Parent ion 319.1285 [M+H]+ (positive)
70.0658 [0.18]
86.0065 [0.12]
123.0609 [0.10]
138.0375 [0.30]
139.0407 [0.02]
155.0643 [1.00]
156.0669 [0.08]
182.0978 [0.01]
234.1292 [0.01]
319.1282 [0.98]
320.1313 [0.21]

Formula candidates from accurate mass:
C17H19FN2OS (+3.2 ppm), C9H15FN8O4 (+3.8 ppm), C10H16F2N8S (+8.0 ppm), C12H22N4O2S2 (+8.8 ppm), C8H18F3N6O2P (+9.8 ppm); 56 CHNOPSFCl formulas within 10 ppm
Molecular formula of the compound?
C17H19FN2OS
What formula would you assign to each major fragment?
155.0643 C7H11N2S+, 138.0375 C7H8NS+, 123.0609 C8H8F+, 70.0658 C4H8N+
Signature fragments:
70.0658 = pyrrolinium (proline/pyrrolidine immonium)
Connectivity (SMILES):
CC(CC(=O)N1CCCC1c1nccs1)c1ccc(F)cc1
Instrument:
Bruker timsTOF Pro 2
CE:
20 eV
Collision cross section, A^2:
166.5
